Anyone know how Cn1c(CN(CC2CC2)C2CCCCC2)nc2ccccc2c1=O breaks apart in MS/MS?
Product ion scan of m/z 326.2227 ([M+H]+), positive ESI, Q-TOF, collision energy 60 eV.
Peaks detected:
81.0715:9[C6H9+] 82.0663:9[C5H8N+] 83.0866:100[C6H11+] 84.0822:87[C5H10N+] 92.0503:5 104.0500:3 112.1130:88[C7H14N+] 120.0453:17 124.1127:10[C8H14N+] 130.0302:5[C8H4NO+] 132.0454:3 161.0715:32[C9H9N2O+] 166.1601:53[C11H20N+]
Ion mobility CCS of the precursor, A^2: 183.5
